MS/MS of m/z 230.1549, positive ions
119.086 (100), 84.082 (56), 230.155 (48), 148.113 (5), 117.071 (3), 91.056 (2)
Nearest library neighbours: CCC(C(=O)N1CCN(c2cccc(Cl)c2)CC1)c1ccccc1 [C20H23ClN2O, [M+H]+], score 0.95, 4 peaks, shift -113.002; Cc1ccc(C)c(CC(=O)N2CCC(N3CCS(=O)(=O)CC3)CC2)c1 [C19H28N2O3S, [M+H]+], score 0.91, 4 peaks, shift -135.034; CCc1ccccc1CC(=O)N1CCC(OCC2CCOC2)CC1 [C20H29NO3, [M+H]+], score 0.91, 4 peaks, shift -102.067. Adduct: [M+H-H2O]+. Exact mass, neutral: 247.1572. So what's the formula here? C15H21NO2. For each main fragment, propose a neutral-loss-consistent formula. 148.113 C10H14N+; 119.086 C9H11+; 84.082 C5H10N+. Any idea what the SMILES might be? CCc1ccccc1CC(=O)NCC(O)C1CC1. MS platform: Bruker timsTOF Pro 2. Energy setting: 20 eV. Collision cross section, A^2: 155.5.
